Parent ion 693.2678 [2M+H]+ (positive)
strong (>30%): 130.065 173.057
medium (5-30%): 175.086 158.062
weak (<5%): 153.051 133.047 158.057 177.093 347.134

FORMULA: C19H17F3N2O
FRAGMENTS: 175.086 C10H11N2O+; 173.057 C9H8F3+; 130.065 C9H8N+
SMILES: CC(NC(=O)Cc1c[nH]c2ccccc12)c1ccc(C(F)(F)F)cc1
INSTRUMENT: Bruker timsTOF Pro 2
COLLISION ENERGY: 60 eV
CCS: 247.1
